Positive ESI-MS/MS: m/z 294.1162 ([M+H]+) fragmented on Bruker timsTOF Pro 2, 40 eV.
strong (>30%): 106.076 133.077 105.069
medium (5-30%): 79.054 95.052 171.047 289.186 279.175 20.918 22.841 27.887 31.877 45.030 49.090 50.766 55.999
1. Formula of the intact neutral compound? C15H19NO3S
2. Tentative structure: Cc1cccc(CN(C)S(=O)(=O)c2cc(C)oc2C)c1
